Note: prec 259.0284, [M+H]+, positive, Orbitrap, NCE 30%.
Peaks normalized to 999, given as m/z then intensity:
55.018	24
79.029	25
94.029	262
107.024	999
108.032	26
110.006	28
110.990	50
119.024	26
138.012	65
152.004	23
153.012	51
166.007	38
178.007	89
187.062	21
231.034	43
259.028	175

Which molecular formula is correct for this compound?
C11H6N4O2S
Annotated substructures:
furan
Assigned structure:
c1(-c2nn3c(-c4ccco4)nnc3s2)ccco1
Record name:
3,6-bis(2-furanyl)-[1,2,4]triazolo[3,4-b][1,3,4]thiadiazole
